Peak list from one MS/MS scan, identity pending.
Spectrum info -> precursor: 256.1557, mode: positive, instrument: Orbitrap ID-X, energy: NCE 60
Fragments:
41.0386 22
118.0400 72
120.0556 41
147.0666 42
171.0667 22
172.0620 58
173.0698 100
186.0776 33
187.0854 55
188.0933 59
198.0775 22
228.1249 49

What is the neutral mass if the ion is [M+H]+? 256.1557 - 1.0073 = 255.1484 Da.
How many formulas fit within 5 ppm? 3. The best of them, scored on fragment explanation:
C14H17N5 +0.1 ppm, 100%
C10H22FNO5 +0.9 ppm, 32%
C11H18FN5O -4.4 ppm, 11%
The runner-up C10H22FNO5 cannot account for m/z 173.0698, which C14H17N5 explains as C8H7N5+.
Most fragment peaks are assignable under C14H17N5, so it is kept (+0.1 ppm, RDBE 9).
Explaining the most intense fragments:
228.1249 C12H14N5+, loss of ethylene (C2H4)
188.0933 C9H10N5+, loss of C5H8
187.0854 C9H9N5+, loss of C5H9
173.0698 C8H7N5+, loss of C6H11
172.0620 C8H6N5+, loss of C6H12
Annotation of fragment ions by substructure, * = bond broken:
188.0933 *Nc1nc2c(cc1C#N)c(C)nn2C
187.0854 *Nc1nc2c(cc1C#N)c(C)nn2C
We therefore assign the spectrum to N(CC1CCC1)c1nc2c(cc1C#N)c(C)nn2C, a compound of formula C14H17N5.
